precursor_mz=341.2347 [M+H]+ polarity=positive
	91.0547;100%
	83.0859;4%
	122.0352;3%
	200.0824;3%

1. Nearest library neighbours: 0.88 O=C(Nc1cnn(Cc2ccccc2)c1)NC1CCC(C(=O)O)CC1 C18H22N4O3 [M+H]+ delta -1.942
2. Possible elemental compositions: C17H29FN4O2 (-0.1 ppm), C12H30ClFN8 (+2.4 ppm), C20H28N4O (+3.3 ppm), C14H33ClN4O3 (+9.7 ppm); 20 CHNOPSFCl formulas within 10 ppm
3. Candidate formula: C20H28N4O
4. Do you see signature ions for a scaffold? 91.0547 = benzyl/tropylium
5. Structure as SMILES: CCCN(C(=O)Nc1cnn(Cc2ccccc2)c1)C1CCCCC1
6. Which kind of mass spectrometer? Bruker timsTOF Pro 2
7. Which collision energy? 40 eV
8. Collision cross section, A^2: 197.0
